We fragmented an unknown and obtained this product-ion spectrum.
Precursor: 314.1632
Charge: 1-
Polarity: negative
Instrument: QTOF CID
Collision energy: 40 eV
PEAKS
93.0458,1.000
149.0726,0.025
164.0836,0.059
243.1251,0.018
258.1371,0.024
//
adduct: [M-H]-
formula: C16H21N5O2
smiles: CCc1nnc(CC2CCC(NC(=O)c3ccnnc3C)C2)o1
